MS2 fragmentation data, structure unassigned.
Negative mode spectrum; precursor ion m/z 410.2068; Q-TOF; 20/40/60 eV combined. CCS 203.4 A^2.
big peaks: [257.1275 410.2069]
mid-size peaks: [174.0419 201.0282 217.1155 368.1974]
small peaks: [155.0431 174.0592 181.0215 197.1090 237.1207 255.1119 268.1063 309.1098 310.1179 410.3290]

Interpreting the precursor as [M-H]- gives M = 410.2068 + 1.0073, i.e. 411.2141 Da.
Of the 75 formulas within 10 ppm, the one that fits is C21H28F3N3O2 (+1.7 ppm, RDBE 8).
Formulas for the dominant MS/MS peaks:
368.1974 C19H25F3N3O-, loss of ketene (C2H2O)
268.1063 C13H13F3N3-, loss of C8H14O2
257.1275 C13H16F3N2-, loss of C8H11NO2
201.0282 C8H4F3N2O-, loss of C13H23NO
174.0419 C7H5F3N2-, loss of C14H22NO2
155.0431 C7H5F2N2-, loss of C14H22FNO2
Pretty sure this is 1-acetyl-N-[2-(cyclohexylamino)-5-(trifluoromethyl)phenyl]piperidine-4-carboxamide, C21H28F3N3O2, SMILES c1(C(F)(F)F)ccc(NC2CCCCC2)c(NC(=O)C2CCN(C(C)=O)CC2)c1.
Remember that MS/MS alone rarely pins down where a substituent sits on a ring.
